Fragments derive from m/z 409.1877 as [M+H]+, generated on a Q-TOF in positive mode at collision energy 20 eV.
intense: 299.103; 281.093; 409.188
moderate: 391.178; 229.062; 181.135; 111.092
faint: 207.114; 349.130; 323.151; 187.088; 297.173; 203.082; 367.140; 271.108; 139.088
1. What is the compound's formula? C22H24N4O4
2. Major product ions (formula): 391.178 C22H23N4O3+, 299.103 C16H15N2O4+, 281.093 C16H13N2O3+, 229.062 C12H9N2O3+, 181.135 C10H17N2O+
3. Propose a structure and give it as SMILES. CC(C)n1cc(C2OCCC2C(=O)Nc2cccc(NC(=O)c3ccoc3)c2)cn1
